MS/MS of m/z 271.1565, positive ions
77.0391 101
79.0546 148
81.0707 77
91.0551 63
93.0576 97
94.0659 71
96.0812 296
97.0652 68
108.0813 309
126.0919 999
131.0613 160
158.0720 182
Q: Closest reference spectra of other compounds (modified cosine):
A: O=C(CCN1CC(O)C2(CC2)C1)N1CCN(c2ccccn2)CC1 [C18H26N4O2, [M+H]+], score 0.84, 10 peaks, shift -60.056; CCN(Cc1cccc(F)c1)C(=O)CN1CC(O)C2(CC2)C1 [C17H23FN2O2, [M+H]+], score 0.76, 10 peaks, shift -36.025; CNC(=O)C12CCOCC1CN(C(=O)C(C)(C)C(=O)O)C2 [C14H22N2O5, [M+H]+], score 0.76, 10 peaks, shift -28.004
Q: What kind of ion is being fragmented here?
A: [M+H]+
Q: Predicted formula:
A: C15H18N4O
Q: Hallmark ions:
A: 77.0391 = phenyl
Q: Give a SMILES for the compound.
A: C1C(O)C2(CC2)CN1Cc1ncnn1-c1ccccc1
Q: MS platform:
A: Bruker timsTOF Pro 2
Q: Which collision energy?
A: 40 eV
Q: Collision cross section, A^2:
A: 166.1
